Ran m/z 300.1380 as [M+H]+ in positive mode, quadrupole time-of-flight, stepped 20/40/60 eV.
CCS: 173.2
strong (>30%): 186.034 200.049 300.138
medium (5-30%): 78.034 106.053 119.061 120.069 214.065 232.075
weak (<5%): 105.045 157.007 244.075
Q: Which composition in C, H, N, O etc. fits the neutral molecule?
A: C13H21N3O3S
Q: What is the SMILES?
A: CC(C)C1CN(c2ccc(S(N)(=O)=O)cn2)CCCO1
